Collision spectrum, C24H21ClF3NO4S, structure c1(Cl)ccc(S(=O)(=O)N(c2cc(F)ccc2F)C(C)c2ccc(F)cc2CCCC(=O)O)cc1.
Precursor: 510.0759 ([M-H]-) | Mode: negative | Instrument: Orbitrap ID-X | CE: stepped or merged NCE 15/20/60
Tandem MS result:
strong (>30%): 301.985
medium (5-30%): 128.032 238.024 218.017 127.024
weak (<5%): 510.075 126.996
